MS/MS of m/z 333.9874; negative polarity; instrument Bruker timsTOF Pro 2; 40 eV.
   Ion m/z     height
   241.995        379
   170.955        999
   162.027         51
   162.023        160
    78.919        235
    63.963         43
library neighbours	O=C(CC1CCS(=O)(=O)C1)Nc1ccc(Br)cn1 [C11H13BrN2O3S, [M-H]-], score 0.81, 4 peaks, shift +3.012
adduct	[M-H]-
neutral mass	334.9939
formula	C10H14BrN3O3S
precursor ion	C10H13BrN3O3S-
fragments	241.995 C8H9BrN3O-; 170.955 C5H4BrN2-; 162.023 C5H8NO3S-; 78.919 Br-; 63.963 O2S-
smiles	CCS(=O)(=O)N(C)CC(=O)Nc1ccc(Br)cn1
